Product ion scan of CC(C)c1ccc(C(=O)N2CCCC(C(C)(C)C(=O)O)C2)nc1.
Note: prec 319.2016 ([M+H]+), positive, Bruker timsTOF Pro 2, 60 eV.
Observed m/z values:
77.0385   50 | 79.0542   8 | 91.0545   52 | 92.0496   14 | 93.0703   72 | 103.0545   19 | 118.0654   9 | 120.0812   100
